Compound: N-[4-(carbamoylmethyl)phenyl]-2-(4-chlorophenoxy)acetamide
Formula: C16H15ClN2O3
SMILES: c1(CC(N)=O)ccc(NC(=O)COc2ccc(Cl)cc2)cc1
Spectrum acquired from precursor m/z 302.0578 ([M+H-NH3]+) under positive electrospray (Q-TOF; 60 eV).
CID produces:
91.0565, 38%
116.0489, 37%
117.0572, 45%
131.0494, 100%
146.0601, 34%
CCS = 178.9
